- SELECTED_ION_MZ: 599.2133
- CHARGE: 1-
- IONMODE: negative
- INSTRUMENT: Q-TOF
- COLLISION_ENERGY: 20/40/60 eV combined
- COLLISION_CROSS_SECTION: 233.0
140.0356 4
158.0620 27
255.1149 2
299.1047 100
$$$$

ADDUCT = [2M-H]-
NEUTRAL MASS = 300.1110
FORMULA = C16H16N2O4
PRECURSOR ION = C32H31N4O8-
SMILES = Cc1c(C(=O)NC2CC(C(=O)O)C2)[nH]c(=O)c2ccccc12
NAME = (1r,3r)-3-(4-methyl-1-oxo-1,2-dihydroisoquinoline-3-amido)cyclobutane-1-carboxylic acid
